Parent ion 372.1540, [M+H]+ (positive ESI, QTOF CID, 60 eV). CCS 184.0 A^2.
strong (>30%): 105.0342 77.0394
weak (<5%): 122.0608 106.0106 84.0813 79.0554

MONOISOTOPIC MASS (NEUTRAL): 371.1457
What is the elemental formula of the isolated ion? C17H21F3N3O3+
Molecular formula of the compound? C17H20F3N3O3
Unsaturation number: 8
Which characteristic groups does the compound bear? amide; benzene ring; piperidine; trifluoromethyl
Structural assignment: O=C(CC(=O)N1CCC(NC(=O)c2ccccc2)CC1)NCC(F)(F)F
